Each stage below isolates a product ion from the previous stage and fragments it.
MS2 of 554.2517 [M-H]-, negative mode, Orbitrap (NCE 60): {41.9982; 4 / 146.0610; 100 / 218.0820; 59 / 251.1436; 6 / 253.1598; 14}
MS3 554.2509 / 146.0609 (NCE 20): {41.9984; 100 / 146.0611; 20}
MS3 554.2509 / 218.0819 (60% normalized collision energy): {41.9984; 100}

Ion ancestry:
C32H35F3NO4-, minus C23H27F3O3 gives C9H8NO-
C32H35F3NO4-, minus C20H23F3O gives C12H12NO3-
Assigned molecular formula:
C32H36F3NO4
What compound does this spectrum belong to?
Adomeglivant
SMILES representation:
Cc1cc(OC(CCC(F)(F)F)c2ccc(C(=O)NCCC(=O)O)cc2)cc(C)c1-c1ccc(C(C)(C)C)cc1
